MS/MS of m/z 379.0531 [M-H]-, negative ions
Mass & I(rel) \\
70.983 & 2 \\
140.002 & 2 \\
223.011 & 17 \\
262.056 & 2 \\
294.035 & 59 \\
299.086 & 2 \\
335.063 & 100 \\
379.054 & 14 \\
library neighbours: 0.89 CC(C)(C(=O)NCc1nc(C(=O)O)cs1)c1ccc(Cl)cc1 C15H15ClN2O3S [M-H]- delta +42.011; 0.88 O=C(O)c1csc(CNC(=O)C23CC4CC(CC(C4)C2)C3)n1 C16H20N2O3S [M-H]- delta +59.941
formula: C17H17ClN2O4S
smiles: O=C(O)c1csc(CNC(=O)C2(c3ccc(Cl)cc3)CCOCC2)n1
instrument: Bruker timsTOF Pro 2
collision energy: 20/40/60 eV combined
ccs: 190.8
